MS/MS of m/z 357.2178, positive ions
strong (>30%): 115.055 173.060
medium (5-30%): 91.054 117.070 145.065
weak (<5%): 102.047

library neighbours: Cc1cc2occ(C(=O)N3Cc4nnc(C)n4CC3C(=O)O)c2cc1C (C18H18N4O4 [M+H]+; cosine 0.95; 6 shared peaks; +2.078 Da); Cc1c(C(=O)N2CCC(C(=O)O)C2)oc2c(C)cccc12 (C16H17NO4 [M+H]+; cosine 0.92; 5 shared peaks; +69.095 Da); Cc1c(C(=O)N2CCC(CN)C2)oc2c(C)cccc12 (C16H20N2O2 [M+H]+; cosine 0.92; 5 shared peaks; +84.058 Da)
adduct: [M+H]+
formula: C21H28N2O3
fragments: 173.060 C11H9O2+, 117.070 C9H9+, 115.055 C9H7+
rdbe: 9
smiles: Cc1cc2occ(C(=O)N3CCN(C4CCOCC4)CC3C)c2cc1C
instrument: Bruker timsTOF Pro 2
collision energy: 60 eV
ccs: 194.2
